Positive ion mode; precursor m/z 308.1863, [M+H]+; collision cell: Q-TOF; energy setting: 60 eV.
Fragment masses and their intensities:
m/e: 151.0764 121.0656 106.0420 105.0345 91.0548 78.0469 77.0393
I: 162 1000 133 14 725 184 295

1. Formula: C17H25NO4
2. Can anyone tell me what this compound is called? N-[(2,4-dimethoxyphenyl)methyl]-N,2-dimethyloxane-3-carboxamide
3. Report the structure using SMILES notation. COc1ccc(CN(C)C(=O)C2CCCOC2C)c(OC)c1
